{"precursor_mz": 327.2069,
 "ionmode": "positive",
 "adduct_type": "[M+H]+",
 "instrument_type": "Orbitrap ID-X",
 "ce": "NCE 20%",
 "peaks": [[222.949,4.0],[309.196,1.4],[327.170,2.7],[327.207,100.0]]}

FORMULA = C20H26N2O2
NP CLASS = Alkaloids; Tryptophan alkaloids
SMILES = OC(c1ccnc2ccc(OC)cc12)C1CC2CCN1CC2CC
NAME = Hydroquinine
MAIN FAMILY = Rubiaceae
